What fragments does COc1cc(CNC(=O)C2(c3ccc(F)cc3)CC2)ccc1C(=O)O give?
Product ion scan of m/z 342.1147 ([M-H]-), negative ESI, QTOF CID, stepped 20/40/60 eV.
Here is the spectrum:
- high (over 30%): 298.125
- mid (5 to 30%): 134.061, 135.062, 162.056
- low (up to 5%): 148.040, 160.040, 342.114
CCS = 185.9
